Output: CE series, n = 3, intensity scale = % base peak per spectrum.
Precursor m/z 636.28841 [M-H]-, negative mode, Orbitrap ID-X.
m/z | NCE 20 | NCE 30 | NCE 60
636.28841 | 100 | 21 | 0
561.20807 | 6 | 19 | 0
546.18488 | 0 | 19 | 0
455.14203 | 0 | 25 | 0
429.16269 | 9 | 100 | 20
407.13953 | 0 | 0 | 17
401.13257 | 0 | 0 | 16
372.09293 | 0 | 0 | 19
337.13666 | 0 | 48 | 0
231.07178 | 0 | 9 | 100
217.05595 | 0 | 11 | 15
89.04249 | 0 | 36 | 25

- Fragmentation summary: 546.18488 C33H28N3O3S-; 455.14203 C27H23N2O3S-; 429.16269 C26H25N2O2S-; 337.13666 C20H21N2OS-; 89.04249 C4H9S-
- Give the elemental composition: C38H43N3O4S
- Known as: Fiboflapon
- Any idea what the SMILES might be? CCOc1ccc(-c2ccc(Cn3c(CC(C)(C)C(=O)O)c(SC(C)(C)C)c4cc(OCc5ccc(C)cn5)ccc43)cc2)cn1
